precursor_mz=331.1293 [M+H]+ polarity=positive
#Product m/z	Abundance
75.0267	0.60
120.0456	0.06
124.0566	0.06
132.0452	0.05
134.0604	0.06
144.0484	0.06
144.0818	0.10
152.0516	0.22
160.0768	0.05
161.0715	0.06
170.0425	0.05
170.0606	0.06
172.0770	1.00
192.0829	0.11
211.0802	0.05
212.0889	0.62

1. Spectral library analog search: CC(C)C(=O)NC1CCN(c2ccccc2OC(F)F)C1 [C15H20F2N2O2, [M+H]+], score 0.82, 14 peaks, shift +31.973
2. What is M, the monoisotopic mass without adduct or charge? 330.1214
3. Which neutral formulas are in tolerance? C17H24ClFOS (-0.1 ppm), C15H20F2N2O2S (+2.0 ppm), C17H27ClS2 (-6.8 ppm), C13H28FO2PS2 (-9.7 ppm); 62 CHNOPSFCl formulas within 10 ppm
4. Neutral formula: C15H20F2N2O2S
5. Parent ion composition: C15H21F2N2O2S+
6. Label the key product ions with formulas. 212.0889 C11H12F2NO+, 170.0606 C11H8NO+, 134.0604 C8H8NO+, 75.0267 C3H7S+
7. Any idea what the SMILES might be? CSC(C)C(=O)NC1CCN(c2ccccc2OC(F)F)C1
8. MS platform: Bruker timsTOF Pro 2
9. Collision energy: 40 eV
10. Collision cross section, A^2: 169.6
